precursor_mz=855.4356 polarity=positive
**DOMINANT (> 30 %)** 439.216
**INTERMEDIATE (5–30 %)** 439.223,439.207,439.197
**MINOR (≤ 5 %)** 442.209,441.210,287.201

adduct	[2M+Na]+
formula	C22H32N4O2S
instrument	Bruker timsTOF Pro 2
collision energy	20 eV
ccs	289.0
